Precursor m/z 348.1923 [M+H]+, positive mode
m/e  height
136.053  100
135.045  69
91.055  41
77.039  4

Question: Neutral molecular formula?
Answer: C18H25N3O4
Question: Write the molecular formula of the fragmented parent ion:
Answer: C18H26N3O4+
Question: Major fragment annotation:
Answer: 135.045 C8H7O2+, 91.055 C7H7+, 77.039 C6H5+
Question: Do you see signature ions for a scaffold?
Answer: 91.055 = benzyl/tropylium; 77.039 = phenyl
Question: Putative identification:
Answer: [(2,3-dimethoxyphenyl)methyl][(3-methyl-1,2,4-oxadiazol-5-yl)(oxan-4-yl)methyl]amine
Question: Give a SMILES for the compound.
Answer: c1(CNC(c2nc(C)no2)C2CCOCC2)cccc(OC)c1OC
Question: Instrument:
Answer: Bruker timsTOF Pro 2
Question: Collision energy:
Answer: 60 eV
Question: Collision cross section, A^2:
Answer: 181.3
